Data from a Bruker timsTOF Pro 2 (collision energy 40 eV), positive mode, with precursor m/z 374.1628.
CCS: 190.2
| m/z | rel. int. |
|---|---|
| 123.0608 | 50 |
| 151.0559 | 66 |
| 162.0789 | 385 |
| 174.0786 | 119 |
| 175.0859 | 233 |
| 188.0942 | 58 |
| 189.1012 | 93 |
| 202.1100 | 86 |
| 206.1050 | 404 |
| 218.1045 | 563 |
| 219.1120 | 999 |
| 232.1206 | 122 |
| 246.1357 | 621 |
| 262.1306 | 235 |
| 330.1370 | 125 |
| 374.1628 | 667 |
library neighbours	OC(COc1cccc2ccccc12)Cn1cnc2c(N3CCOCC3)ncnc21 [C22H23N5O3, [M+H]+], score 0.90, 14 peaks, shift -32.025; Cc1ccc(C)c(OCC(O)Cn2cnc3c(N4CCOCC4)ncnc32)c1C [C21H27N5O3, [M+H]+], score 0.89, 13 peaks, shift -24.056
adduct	[M+H]+
candidate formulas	C20H24ClN3O2 (-0.5 ppm), C18H20FN5O3 (+1.4 ppm), C15H25Cl2N7 (+1.8 ppm), C10H25ClFN9OS (-5.4 ppm), C14H29Cl2N3O4 (+5.4 ppm); 72 CHNOPSFCl formulas within 10 ppm
formula	C18H20FN5O3
precursor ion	C18H21FN5O3+
rdbe	11
smiles	OC(COc1ccc(F)cc1)Cn1cnc2c(N3CCOCC3)ncnc21
